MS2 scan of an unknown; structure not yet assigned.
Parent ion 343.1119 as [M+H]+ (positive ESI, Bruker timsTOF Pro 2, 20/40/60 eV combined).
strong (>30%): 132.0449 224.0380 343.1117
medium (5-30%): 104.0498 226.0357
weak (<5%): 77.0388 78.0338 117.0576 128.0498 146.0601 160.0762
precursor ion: C18H19N2O3S+
diagnostic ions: 77.0388 = phenyl
formula: C18H18N2O3S
smiles: O=C(c1ccc(N2CCCS2(=O)=O)cc1)N1CCc2ccccc21
